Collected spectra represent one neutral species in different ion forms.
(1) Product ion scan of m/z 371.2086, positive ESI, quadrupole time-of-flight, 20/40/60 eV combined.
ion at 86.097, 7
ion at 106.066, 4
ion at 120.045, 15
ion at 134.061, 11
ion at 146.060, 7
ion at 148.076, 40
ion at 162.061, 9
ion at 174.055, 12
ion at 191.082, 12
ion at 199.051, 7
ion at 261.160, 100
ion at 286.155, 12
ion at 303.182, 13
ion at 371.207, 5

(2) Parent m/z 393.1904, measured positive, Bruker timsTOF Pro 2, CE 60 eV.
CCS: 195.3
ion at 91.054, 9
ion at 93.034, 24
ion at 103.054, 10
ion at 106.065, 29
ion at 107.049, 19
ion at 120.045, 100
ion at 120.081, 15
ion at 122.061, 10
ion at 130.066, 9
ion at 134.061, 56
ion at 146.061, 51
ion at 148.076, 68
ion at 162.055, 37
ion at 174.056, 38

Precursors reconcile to 370.2013 from 371.2086 as [M+H]+, 370.2012 from 393.1904 as [M+Na]+.
FORMULA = C20H26N4O3
FRAGMENTS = from the [M+H]+ precursor, 303.182 C16H23N4O2+; 261.160 C15H21N2O2+; 174.055 C10H8NO2+; 148.076 C9H10NO+; 120.045 C7H6NO+
SMILES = CCC(CC)NC(=O)C1CN(Cc2noc(C3CC3)n2)c2ccccc2O1
